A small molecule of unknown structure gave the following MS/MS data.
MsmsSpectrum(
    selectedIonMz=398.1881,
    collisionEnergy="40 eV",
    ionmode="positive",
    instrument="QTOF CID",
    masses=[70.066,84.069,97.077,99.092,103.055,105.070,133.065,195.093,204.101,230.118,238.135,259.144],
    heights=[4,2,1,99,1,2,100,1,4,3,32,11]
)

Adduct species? [M+H]+
What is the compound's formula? C22H24FN3O3
Which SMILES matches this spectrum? c1cc(CC(=O)N2CCN(CC(=O)Nc3ccc(F)cc3)CC2)cc2c1OCC2
